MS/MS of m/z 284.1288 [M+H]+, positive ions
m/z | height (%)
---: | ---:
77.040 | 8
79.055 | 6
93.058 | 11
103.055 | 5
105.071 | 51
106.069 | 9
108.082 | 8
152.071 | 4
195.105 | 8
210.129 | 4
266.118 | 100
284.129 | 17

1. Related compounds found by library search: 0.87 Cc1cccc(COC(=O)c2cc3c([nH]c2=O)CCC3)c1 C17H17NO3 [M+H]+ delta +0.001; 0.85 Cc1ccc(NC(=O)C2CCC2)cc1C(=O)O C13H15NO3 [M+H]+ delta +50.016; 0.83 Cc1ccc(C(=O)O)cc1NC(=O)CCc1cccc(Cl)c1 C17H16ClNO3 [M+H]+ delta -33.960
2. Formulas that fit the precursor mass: C12H20F3NOS (-0.9 ppm), C11H23Cl2N3O (-1.0 ppm), C17H17NO3 (+2.4 ppm), C12H18ClN5O (+5.4 ppm); 24 CHNOPSFCl formulas within 10 ppm
3. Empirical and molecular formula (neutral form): C17H17NO3
4. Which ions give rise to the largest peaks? 266.118 C17H16NO2+, 105.071 C8H9+, 93.058 C6H7N+
5. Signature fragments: 77.040 = phenyl
6. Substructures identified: carboxylic acid; amide; benzene ring
7. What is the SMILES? Cc1cccc(CC(=O)Nc2ccc(C)c(C(=O)O)c2)c1
8. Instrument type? Bruker timsTOF Pro 2
9. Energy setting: 20/40/60 eV combined
10. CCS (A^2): 172.8
